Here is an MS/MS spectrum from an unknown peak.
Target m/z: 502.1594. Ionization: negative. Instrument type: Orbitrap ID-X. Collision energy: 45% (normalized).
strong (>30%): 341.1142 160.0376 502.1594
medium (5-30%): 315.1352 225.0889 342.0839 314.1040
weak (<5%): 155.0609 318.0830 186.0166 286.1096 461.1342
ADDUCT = [M-H]-
FORMULA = C26H20F3N7O
NAME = NVP-BHG712
SMILES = Cc1ccc(C(=O)Nc2cccc(C(F)(F)F)c2)cc1Nc1nc(-c2cccnc2)nc2c1cnn2C
